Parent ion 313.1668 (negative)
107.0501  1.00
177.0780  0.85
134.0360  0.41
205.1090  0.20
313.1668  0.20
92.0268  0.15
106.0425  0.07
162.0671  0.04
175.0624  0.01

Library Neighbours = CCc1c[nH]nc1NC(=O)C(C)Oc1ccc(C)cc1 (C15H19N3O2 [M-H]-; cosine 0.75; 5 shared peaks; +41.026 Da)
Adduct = [M-H]-
Neutral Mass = 314.1743
Candidate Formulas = C17H22N4O2 (-0.6 ppm), C8H24FN8O2P (-1.0 ppm), C9H26N6O4S (+1.4 ppm); 16 CHNOPSFCl formulas within 5 ppm
Formula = C17H22N4O2
Fragments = 205.1090 C10H13N4O-; 177.0780 C8H9N4O-; 134.0360 C6H4N3O-; 107.0501 C7H7O-; 92.0268 C6H4O-
Smiles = Cc1cccc(OCCC(=O)Nc2cn[nH]c2C2CCNC2)c1
Instrument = Orbitrap ID-X, MSn scans merged into one pseudo-MS2
Collision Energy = stepped or merged NCE 20/30/40/60
